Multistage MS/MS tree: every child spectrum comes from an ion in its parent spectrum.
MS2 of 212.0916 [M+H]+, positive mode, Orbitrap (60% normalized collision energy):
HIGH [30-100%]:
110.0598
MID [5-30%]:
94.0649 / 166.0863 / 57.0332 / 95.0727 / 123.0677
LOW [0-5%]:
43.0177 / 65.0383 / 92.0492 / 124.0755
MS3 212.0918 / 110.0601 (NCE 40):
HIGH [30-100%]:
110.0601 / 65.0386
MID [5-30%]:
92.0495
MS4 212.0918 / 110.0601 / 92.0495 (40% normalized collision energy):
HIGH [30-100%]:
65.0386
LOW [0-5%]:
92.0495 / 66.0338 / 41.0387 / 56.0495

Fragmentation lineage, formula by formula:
C10H14NO4+, minus C4H6O3 gives C6H8NO+, minus H2O gives C6H6N+
Suggest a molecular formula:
C10H13NO4
Write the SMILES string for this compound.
Cc1ccn(CC(C)(O)C(=O)O)c(=O)c1
